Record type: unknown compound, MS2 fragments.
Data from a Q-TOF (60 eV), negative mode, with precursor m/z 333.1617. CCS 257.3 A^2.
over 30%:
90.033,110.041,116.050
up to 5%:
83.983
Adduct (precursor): [M-H]-. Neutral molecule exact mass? 334.1693. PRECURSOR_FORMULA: C18H22FN2O3-. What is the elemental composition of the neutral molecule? C18H23FN2O3. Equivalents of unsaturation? 8. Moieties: carboxylic acid; amide; aniline nitrogen; benzene ring; aryl fluoride. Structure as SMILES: O=C(O)C1(C(=O)N2CCCN(c3ccccc3F)CC2)CCCC1.
